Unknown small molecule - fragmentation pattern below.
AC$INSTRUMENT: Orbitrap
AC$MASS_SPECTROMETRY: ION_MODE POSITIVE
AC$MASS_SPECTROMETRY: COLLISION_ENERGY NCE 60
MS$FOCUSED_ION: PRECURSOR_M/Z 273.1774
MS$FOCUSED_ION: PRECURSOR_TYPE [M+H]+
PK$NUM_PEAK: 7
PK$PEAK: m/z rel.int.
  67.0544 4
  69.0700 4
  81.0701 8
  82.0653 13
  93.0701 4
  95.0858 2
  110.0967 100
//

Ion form [M+H]+; neutral M computed as 273.1774 - 1.0073 = 272.1701.
formula_candidates=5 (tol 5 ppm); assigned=C14H22F2N2O; error=+0.4 ppm; rdbe=4
Proposed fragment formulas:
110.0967 C7H12N+, loss of C7H11F2NO
93.0701 C7H9+, loss of C7H14F2N2O
82.0653 C5H8N+, loss of C9H15F2NO
81.0701 C6H9+, loss of C8H14F2N2O
69.0700 C5H9+, loss of C9H14F2N2O
67.0544 C5H7+, loss of C9H16F2N2O
Fragments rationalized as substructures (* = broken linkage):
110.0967 *C12CCCC1NCC2
Compound: CC1(CNC(=O)C23CCCC2NCC3)CC(F)(F)C1; Formula: C14H22F2N2O
